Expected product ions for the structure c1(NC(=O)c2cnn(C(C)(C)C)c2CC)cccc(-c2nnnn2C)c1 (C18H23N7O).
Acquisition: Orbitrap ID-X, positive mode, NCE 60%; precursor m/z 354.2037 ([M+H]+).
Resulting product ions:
(57.070,14%)(C4H9+) (69.045,11%) (93.057,28%)(C6H7N+) (95.060,7%)(C5H7N2+) (97.076,27%)(C5H9N2+) (123.055,100%)(C6H7N2O+) (133.064,10%) (133.076,29%)(C8H9N2+) (134.060,19%)(C8H8NO+) (148.087,27%)(C8H10N3+) (159.055,41%)(C9H7N2O+) (255.124,52%)
